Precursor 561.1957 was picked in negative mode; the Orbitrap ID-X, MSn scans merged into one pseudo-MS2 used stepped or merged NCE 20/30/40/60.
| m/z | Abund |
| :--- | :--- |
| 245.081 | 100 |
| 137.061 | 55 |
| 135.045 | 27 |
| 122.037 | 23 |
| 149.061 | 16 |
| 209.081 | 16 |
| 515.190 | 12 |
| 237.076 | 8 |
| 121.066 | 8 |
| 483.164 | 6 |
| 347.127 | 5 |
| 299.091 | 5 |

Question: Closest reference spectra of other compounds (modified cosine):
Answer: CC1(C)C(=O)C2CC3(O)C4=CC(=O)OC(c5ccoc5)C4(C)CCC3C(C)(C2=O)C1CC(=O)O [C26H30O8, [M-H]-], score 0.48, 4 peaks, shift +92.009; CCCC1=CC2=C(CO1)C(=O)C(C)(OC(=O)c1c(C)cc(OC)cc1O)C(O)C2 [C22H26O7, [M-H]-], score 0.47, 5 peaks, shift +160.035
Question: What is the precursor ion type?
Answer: [M+HCOO]-
Question: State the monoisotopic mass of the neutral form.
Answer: 516.1995
Question: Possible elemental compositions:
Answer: C29H26F2N4O3 (+0.4 ppm), C20H29FN6O9 (-1.0 ppm), C23H33F5O5S (+1.2 ppm), C17H29N10O7P (+3.2 ppm), C27H32O10 (-4.0 ppm); 198 CHNOPSFCl formulas within 5 ppm
Question: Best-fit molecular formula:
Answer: C27H32O10
Question: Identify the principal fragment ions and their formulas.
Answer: 245.081 C14H13O4-; 149.061 C9H9O2-; 137.061 C8H9O2-; 135.045 C8H7O2-; 122.037 C7H6O2-
Question: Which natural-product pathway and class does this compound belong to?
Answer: Terpenoids / Triterpenoids / Limonoids
Question: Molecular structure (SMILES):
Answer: COC(=O)C(O)C1C2(C)CC3(O)C(C(=O)C2O)C24OC25CC(=O)OC(c2ccoc2)C5(C)CCC4C13C
Question: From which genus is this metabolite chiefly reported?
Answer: Khaya
